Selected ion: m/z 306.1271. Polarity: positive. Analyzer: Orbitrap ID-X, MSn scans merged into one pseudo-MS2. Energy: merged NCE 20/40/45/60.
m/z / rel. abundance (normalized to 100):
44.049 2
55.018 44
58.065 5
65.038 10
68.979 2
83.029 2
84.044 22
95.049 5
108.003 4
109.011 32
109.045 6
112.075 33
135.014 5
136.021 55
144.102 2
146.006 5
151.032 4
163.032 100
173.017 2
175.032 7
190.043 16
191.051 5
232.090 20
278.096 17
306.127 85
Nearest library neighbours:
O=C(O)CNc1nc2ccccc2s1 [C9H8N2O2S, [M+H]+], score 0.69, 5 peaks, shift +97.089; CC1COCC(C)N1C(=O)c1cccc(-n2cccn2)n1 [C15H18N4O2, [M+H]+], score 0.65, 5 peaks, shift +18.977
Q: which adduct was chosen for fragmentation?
[M+H]+
Calc. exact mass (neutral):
305.1198
Which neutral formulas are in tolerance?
C15H19N3O2S (+0.1 ppm), C23H15N (-2.1 ppm), C12H23ClF3NS (+2.1 ppm), C10H20ClN7S (+2.9 ppm), C9H22Cl2FN5O (+4.2 ppm); 20 CHNOPSFCl formulas within 5 ppm
Formula:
C15H19N3O2S
Which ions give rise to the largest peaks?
163.032 C8H7N2S+, 136.021 C7H6NS+, 55.018 C3H3O+
Annotated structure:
COCCCNC(=O)C1CN(c2nc3ccccc3s2)C1
